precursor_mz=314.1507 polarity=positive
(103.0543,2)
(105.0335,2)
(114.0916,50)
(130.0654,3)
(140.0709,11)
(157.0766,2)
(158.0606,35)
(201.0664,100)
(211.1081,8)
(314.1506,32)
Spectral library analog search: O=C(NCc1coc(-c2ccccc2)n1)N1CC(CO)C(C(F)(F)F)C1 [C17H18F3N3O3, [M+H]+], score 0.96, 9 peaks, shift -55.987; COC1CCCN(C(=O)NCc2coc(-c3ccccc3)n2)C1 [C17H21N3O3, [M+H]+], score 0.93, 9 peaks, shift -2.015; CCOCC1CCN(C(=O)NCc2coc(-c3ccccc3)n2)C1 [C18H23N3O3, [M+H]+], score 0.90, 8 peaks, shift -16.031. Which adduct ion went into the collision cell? [M+H]+. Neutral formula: C17H19N3O3. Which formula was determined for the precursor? C17H20N3O3+. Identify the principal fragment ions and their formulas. 201.0664 C11H9N2O2+, 158.0606 C10H8NO+, 114.0916 C6H12NO+. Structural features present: urea, benzene ring, morpholine, pyrrolidine. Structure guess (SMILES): O=C(NCc1coc(-c2ccccc2)n1)N1C2CCC1COC2. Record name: N-[(2-phenyl-1,3-oxazol-4-yl)methyl]-3-oxa-8-azabicyclo[3.2.1]octane-8-carboxamide. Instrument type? Bruker timsTOF Pro 2. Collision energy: 20 eV. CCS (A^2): 175.2.
